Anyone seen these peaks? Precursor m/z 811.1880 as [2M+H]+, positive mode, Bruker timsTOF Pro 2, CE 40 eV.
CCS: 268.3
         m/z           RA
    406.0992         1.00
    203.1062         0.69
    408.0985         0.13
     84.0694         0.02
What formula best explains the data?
C19H20ClN3O3S
Elemental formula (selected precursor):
C38H41Cl2N6O6S2+
Enter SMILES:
Cc1cc(S(=O)(=O)Nc2c(C)n(C)n(-c3ccccc3)c2=O)c(C)cc1Cl
